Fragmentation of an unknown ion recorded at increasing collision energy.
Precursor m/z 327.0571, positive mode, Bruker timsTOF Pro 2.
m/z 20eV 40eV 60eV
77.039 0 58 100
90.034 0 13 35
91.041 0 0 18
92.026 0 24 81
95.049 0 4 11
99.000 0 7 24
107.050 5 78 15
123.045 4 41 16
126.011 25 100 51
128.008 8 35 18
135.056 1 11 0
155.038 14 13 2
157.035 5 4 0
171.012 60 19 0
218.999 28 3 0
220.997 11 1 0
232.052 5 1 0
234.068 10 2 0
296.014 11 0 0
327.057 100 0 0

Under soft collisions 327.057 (C14H16ClN2O3S+) leads; under hard collisions 77.039 (C6H5+) leads.
ADDUCT	[M+H]+
FORMULA	C14H15ClN2O3S
SMILES	COc1ccc(S(=O)(=O)N(C)Cc2ccc(Cl)cn2)cc1
